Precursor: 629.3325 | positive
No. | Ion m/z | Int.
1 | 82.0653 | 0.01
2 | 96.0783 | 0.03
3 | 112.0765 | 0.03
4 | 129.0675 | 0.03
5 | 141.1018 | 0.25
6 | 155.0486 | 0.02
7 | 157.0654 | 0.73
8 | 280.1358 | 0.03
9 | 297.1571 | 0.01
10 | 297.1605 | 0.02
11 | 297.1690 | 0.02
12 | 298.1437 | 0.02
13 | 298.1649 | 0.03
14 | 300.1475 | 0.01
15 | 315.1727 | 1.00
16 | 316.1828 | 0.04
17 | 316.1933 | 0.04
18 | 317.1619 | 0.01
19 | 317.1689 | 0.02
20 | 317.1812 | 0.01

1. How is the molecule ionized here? [2M+H]+
2. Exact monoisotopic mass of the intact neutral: 314.1630
3. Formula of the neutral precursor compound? C18H22N2O3
4. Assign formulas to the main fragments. 157.0654 C11H9O+, 141.1018 C7H13N2O+
5. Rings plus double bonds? 9
6. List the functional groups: amide, alcohol, benzene ring, piperidine
7. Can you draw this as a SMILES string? NC(=O)CC1(O)CCCN(C(=O)c2ccc3c(c2)CCC=C3)C1
8. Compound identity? 2-[1-(7,8-dihydronaphthalene-2-carbonyl)-3-hydroxypiperidin-3-yl]acetamide
9. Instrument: Bruker timsTOF Pro 2
10. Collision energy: stepped 20/40/60 eV
11. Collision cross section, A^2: 248.1
